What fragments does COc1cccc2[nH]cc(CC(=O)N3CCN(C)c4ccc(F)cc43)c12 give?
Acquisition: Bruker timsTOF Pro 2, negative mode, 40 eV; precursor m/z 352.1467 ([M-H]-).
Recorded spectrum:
171.032 = 71; 165.083 = 100; 150.059 = 92; 148.045 = 3; 144.046 = 23; 115.042 = 2
